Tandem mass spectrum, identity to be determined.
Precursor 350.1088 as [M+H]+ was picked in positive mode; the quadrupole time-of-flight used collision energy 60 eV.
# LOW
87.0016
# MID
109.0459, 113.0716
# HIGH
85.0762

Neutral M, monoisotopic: 349.1009. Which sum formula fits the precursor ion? C15H17FN5O2S+. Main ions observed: 113.0716 C5H9N2O+, 109.0459 C7H6F+, 85.0762 C4H9N2+. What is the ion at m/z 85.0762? C4H9N2+. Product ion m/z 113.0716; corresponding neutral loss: C10H8FN3OS. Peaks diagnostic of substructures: 109.0459 = fluorobenzyl. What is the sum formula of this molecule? C15H16FN5O2S. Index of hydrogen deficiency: 10. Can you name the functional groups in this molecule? amide; lactam; tertiary amine; benzene ring; piperazine; aryl fluoride. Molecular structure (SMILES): O=C1CN(Cc2nnc(C(=O)NCc3ccc(F)cc3)s2)CCN1. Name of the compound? N-[(4-fluorophenyl)methyl]-5-[(3-oxopiperazin-1-yl)methyl]-1,3,4-thiadiazole-2-carboxamide.
